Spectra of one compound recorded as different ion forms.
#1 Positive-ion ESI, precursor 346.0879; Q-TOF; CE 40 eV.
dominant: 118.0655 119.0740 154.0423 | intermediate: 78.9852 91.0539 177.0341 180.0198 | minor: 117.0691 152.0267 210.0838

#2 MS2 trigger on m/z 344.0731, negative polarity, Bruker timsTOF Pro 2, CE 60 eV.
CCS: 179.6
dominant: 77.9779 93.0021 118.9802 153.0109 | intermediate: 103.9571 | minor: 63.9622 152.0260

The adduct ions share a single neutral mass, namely 345.0806 from 346.0879 as [M+H]+, 345.0804 from 344.0731 as [M-H]-.
Q: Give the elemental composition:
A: C15H20ClNO4S
Q: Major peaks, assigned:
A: from the [M-H]- precursor, 153.0109 C8H6ClO-; 118.9802 C3H3O3S-; 103.9571 C2O3S-; 93.0021 C2H5O2S-; 77.9779 CH2O2S-
Q: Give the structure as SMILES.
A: CC1(C)COC(c2cccc(Cl)c2)CN1C(=O)CS(C)(=O)=O
